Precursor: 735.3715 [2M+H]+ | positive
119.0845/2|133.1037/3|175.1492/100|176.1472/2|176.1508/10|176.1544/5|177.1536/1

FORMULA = C19H29NO4S
SMILES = Cc1cc(C(C)(C)C)cc(C)c1COC(=O)CN1CCS(=O)(=O)CC1
INSTRUMENT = Bruker timsTOF Pro 2
COLLISION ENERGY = 60 eV
CCS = 269.5
